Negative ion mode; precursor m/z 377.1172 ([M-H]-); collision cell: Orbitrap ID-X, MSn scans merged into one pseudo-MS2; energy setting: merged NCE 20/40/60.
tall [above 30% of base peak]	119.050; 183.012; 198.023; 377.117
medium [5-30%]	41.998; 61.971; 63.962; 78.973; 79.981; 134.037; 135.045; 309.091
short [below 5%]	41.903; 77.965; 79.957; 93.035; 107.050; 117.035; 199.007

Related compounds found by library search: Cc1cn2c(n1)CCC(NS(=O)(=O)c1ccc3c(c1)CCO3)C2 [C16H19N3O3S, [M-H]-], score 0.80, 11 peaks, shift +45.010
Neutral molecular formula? C18H22N2O5S
Looking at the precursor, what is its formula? C18H21N2O5S-
Annotate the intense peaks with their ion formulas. 198.023 C8H8NO3S-; 183.012 C8H7O3S-; 119.050 C8H7O-
Resolved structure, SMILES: C1CN(C(=O)C2CC2)CCC1C(=O)NS(=O)(=O)c1ccc2c(c1)CCO2
